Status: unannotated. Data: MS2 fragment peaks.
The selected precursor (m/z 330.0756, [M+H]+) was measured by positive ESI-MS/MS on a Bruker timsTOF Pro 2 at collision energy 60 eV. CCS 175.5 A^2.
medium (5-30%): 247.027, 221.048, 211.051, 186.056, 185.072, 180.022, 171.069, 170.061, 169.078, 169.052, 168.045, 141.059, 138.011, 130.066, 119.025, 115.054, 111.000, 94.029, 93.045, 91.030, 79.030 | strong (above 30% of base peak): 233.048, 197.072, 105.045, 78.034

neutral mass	329.0680
precursor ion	C15H13ClN5O2+
fragments	197.072 C12H9N2O+, 105.045 C6H5N2+, 78.034 C5H4N+
formula	C15H12ClN5O2
rdbe	12
groups	amide; benzene ring; pyridine; aryl chloride
smiles	C(=O)(Cn1cncn1)Nc1ccnc(Oc2ccccc2Cl)c1
